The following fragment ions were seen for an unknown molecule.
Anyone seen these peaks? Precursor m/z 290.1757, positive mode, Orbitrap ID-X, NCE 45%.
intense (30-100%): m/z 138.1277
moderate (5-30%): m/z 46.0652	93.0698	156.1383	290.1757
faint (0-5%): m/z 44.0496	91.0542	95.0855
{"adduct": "[M]+", "formula": "C17H24NO3+", "class": "Alkaloids and derivatives / Tropane alkaloids", "smiles": "C[N+]1(C)C2CCC1CC(OC(=O)C(O)c1ccccc1)C2", "name": "Methylhomatropine"}
